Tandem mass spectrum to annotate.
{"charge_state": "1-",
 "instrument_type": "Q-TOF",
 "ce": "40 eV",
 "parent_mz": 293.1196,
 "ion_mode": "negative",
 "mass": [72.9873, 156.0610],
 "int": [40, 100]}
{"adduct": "[M-H]-", "neutral_mass": "294.1263", "precursor_ion": "C12H17N6OS-", "fragments": "156.0610 C6H10N3S-", "formula": "C12H18N6OS", "rdbe": "7", "groups": "urea; pyrazole", "smiles": "O=C(Nc1cnn(CC)c1)Nc1nnc(C(C)(C)C)s1"}
